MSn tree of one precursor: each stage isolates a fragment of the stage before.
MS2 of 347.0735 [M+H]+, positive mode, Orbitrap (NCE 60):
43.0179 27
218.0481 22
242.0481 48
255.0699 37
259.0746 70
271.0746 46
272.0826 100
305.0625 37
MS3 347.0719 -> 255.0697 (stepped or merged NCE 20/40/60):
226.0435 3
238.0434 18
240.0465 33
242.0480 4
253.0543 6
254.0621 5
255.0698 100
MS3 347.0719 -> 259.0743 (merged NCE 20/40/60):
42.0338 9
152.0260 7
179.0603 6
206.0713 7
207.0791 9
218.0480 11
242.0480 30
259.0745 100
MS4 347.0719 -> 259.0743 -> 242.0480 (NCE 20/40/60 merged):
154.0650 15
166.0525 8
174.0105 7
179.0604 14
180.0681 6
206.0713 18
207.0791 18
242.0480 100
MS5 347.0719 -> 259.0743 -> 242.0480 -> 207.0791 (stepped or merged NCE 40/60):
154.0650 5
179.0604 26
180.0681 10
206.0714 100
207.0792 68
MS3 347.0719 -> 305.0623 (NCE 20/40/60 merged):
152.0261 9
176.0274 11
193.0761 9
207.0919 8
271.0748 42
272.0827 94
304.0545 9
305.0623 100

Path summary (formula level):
C16H16ClN4OS+ -(C3H5ClO)-> C13H11N4S+
C16H16ClN4OS+ -(C3H4OS)-> C13H12ClN4+ -(H3N)-> C13H9ClN3+ -(Cl)-> C13H9N3+
C16H16ClN4OS+ -(C2H2O)-> C14H14ClN4S+
1. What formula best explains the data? C16H15ClN4OS
2. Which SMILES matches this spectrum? CC(=O)CSc1nnc(C)c2c(C)n(-c3ccccc3Cl)nc12
